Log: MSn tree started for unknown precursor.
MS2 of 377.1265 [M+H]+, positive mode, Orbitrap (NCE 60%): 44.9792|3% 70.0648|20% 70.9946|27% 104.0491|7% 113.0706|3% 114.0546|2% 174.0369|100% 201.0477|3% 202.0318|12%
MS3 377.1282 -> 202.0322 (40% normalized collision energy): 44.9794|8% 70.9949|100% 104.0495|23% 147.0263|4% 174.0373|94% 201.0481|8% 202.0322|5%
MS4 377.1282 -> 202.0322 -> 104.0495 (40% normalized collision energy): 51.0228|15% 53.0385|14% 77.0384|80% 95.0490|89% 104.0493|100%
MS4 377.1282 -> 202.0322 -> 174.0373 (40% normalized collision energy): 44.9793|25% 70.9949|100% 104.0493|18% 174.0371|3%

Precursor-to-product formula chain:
C17H21N4O4S+ -(C6H13N3O3)-> C11H8NOS+ -(CO)-> C10H8NS+
FORMULA	C17H20N4O4S
SMILES	NC(=O)NCCCC(NC(=O)Cc1csc(-c2ccccc2)n1)C(=O)O
